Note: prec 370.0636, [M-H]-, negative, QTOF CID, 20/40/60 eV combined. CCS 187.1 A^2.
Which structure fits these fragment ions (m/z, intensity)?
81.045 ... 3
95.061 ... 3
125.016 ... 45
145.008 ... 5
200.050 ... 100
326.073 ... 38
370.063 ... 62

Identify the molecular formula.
C15H18ClN3O4S
Resolved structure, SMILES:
Cn1ncc(C(=O)O)c1S(=O)(=O)NC(C)(C)Cc1ccccc1Cl
Name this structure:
5-{[1-(2-chlorophenyl)-2-methylpropan-2-yl]sulfamoyl}-1-methyl-1H-pyrazole-4-carboxylic acid
